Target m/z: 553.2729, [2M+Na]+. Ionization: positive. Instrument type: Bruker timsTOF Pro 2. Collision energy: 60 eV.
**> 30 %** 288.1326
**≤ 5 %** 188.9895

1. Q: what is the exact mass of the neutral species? 265.1426
2. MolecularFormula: C13H19N3O3
3. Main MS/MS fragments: 288.1326 C13H19N3NaO3+
4. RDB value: 6
